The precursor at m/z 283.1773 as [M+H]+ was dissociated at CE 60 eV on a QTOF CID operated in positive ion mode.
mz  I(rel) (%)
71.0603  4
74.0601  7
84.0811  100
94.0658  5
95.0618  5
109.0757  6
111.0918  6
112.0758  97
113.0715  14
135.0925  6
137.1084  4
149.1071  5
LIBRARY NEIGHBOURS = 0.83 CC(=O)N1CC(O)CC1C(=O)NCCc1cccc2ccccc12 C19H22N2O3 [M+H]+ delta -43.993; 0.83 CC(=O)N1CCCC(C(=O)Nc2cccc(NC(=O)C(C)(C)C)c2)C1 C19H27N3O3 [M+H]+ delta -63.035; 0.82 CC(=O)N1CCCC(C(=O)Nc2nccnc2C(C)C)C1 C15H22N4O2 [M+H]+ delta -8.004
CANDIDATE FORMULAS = C10H23FN4O4 (-1.1 ppm), C13H22N4O3 (+3.0 ppm), C12H26O7 (+7.7 ppm); 12 CHNOPSFCl formulas within 10 ppm
FORMULA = C13H22N4O3
FRAGMENTS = 135.0925 C8H11N2+, 113.0715 C5H9N2O+, 112.0758 C6H10NO+, 111.0918 C6H11N2+, 109.0757 C6H9N2+, 95.0618 C5H7N2+, 84.0811 C5H10N+, 74.0601 C3H8NO+
GROUPS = amide; urea; piperidine
SMILES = CNC(=O)NC1CN(C(=O)C2CCCN(C(C)=O)C2)C1
